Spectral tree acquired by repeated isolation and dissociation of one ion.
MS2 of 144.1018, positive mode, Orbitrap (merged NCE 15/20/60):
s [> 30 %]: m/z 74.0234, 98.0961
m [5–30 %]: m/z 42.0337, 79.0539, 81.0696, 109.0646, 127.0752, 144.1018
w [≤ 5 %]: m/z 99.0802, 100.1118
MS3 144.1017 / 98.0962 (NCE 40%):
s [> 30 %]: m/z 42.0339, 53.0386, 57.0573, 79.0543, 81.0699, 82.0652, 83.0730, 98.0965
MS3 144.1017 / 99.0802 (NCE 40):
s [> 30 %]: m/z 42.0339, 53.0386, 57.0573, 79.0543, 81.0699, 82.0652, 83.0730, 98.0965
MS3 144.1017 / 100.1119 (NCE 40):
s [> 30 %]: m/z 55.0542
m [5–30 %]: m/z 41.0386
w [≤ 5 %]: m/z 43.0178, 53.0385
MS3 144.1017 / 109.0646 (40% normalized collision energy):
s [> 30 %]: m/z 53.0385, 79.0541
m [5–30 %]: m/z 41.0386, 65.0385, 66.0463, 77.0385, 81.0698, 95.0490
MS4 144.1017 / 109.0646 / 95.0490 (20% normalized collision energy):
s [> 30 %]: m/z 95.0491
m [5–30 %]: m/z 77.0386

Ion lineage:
C7H14NO2+, minus CH2O2 gives C6H12N+
C7H14NO2+, minus CH3NO gives C6H11O+
C7H14NO2+, minus CO2 gives C6H14N+
C7H14NO2+, minus H5NO gives C7H9O+, minus CH2 gives C6H7O+
Give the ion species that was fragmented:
[M+H]+
Neutral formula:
C7H13NO2
What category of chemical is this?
Organic acids and derivatives > Carboxylic acids and derivatives
Structure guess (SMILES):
CC(C1CC1)C(N)C(=O)O
What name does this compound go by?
C7H13NO2
